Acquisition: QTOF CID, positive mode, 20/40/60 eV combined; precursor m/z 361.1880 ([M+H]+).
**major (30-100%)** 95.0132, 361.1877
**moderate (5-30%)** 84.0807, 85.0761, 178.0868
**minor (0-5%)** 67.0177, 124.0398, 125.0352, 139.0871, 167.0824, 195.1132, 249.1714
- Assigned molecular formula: C18H24N4O4
- SMILES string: CCCc1noc(CCC(=O)NC2CCN(C(=O)c3ccoc3)CC2)n1
